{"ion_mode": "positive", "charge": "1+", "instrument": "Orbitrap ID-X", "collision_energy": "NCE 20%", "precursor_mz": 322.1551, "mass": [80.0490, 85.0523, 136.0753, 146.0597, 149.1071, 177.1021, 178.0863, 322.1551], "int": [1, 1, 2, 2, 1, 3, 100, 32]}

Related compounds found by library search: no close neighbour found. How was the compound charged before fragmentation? [M+H]+. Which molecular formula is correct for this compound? C19H19N3O2. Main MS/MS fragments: 178.0863 C10H12NO2+. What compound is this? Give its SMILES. O=C(COc1ccccc1)NCCn1cc(-c2ccccc2)cn1.
